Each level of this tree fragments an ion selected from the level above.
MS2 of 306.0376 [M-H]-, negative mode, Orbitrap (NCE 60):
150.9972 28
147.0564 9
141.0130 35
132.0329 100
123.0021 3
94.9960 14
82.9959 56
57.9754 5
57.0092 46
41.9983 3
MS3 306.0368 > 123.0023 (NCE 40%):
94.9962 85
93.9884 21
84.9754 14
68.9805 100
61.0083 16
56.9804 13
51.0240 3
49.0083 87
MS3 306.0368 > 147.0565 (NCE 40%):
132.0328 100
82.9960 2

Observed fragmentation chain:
C13H12N3O2S2- -(C8H9NO2S)-> C5H3N2S-
- State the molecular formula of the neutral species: C13H13N3O2S2
- Annotation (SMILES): COc1ccc(NC(=S)NNC(=O)c2cccs2)cc1
